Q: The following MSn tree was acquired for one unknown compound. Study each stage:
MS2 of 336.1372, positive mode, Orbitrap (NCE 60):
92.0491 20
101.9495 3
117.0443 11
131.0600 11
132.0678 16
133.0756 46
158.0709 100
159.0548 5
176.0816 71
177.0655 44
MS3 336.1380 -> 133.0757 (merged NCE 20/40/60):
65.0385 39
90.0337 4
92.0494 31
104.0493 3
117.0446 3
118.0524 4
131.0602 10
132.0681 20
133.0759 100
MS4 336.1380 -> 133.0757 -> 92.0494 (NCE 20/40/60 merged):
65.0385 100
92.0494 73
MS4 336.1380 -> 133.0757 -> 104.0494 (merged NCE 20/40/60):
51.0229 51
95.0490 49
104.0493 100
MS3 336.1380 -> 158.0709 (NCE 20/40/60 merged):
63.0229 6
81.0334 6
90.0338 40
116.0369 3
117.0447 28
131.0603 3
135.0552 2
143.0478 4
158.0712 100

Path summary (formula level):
C16H22N3O3S+ -(C8H13NO3S)-> C8H9N2+ -(C2H3N)-> C6H6N+
C16H22N3O3S+ -(C8H13NO3S)-> C8H9N2+ -(CH3N)-> C7H6N+
C16H22N3O3S+ -(C7H14O3S)-> C9H8N3+
ADDUCT: [M+H]+
FORMULA: C16H21N3O3S
SMILES: Cn1cnc2cc(C(=O)NS(=O)(=O)CC3CCCCC3)ccc21
